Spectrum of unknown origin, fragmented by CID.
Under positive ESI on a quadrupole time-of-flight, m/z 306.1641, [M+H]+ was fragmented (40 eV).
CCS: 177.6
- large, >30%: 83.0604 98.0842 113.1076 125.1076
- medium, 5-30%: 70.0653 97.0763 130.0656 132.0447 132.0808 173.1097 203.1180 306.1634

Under [M+H]+, neutral M equals 306.1641 - 1.0073 = 305.1568 Da.
Elemental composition C16H23N3OS (+2.1 ppm, RDBE 7), picked from 23 formulas within 10 ppm.
Fragment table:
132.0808 C9H10N+, loss of C7H14N2OS
132.0447 C8H6NO+, loss of C8H18N2S
130.0656 C9H8N+, loss of C7H16N2OS
125.1076 C7H13N2+, loss of C9H11NOS
113.1076 C6H13N2+, loss of C10H11NOS
98.0842 C5H10N2+, loss of C11H14NOS
97.0763 C5H9N2+, loss of C11H15NOS
83.0604 C4H7N2+, loss of C12H17NOS
70.0653 C4H8N+, loss of C12H16N2OS
Fragment-to-structure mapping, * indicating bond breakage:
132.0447 *Cc1ccccc1NC(*)=O
125.1076 *C1CN2CCN1CC2C
113.1076 *CN1CCN(*)CC1C
98.0842 *N1CCN(*)C(C)C1
Thus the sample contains 5-methyl-N-{2-[(methylsulfanyl)methyl]phenyl}-1,4-diazabicyclo[2.2.2]octane-2-carboxamide (C16H23N3OS), drawn as CSCc1ccccc1NC(=O)C1CN2CCN1CC2C.
